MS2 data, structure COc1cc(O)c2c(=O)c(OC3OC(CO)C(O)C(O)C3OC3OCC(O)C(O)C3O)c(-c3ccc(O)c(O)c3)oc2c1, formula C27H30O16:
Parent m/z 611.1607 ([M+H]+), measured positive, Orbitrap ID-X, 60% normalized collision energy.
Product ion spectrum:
Mz: [57.033, 69.033, 73.028, 85.028, 97.028, 137.023, 167.034, 179.034, 243.065, 271.060, 302.042, 317.066]
RelativeIntensity: [4, 5, 5, 7, 4, 5, 7, 5, 9, 5, 5, 100]
annotation: ["C3H5O+", "C4H5O+", "C3H5O2+", "C4H5O2+", "C5H5O2+", "C7H5O3+", "C8H7O4+", "C9H7O4+", "C14H11O4+", "C15H11O5+", "C15H10O7+", "C16H13O7+"]
